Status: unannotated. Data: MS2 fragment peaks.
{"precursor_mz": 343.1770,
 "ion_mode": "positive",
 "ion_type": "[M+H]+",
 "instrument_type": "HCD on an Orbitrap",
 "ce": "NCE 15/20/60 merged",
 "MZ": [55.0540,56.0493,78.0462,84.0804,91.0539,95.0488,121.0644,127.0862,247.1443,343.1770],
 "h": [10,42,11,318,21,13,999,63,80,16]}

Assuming [M+H]+, what neutral mass results? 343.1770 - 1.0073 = 342.1697 Da.
Candidates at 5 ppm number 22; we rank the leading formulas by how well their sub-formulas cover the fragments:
C11H22N10OS -0.4 ppm, 100%
C18H22N4O3 +1.6 ppm, 100%
C15H23FN4O4 -1.8 ppm, 100%
Rather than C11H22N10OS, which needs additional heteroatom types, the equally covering C18H22N4O3 is selected (+1.6 ppm, RDBE 10).
Reading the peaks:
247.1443 C14H19N2O2+, loss of C4H4N2O
127.0862 C6H11N2O+, loss of C12H12N2O2
121.0644 C8H9O+, loss of C10H14N4O2; methoxybenzyl
84.0804 C5H10N+, loss of C13H13N3O3; tetrahydropyridinium (piperidine type)
56.0493 C3H6N+, loss of C15H17N3O3
Possible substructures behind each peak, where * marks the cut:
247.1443 *C1CCCN(C(=O)NCc2ccc(OC)cc2)C1
127.0862 *NC(=O)N1CCCC(*)C1
121.0644 *Cc1ccc(OC)cc1
84.0804 *C1CCCN(*)C1
Correct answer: COc1ccc(CNC(=O)N2CCCC(Oc3cnccn3)C2)cc1 with formula C18H22N4O3
